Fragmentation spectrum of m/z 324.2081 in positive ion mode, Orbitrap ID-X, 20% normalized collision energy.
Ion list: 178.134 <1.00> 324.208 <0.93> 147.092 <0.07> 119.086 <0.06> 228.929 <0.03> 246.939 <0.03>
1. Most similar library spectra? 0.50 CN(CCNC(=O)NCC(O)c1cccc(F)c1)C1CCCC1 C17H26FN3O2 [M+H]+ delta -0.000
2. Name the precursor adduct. [M+H]+
3. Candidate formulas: C17H26FN3O2 (-0.3 ppm), C20H25N3O (+3.3 ppm), C14H27F2N3O3 (-3.8 ppm), C10H23F2N9O (+4.5 ppm); 8 CHNOPSFCl formulas within 5 ppm
4. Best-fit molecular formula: C20H25N3O
5. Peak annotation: 178.134 C10H16N3+; 147.092 C9H11N2+; 119.086 C9H11+
6. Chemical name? 2-(4-ethylphenyl)-1-[4-(4-methylpyrimidin-2-yl)piperidin-1-yl]ethan-1-one
7. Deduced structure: CCc1ccc(CC(=O)N2CCC(c3nccc(C)n3)CC2)cc1
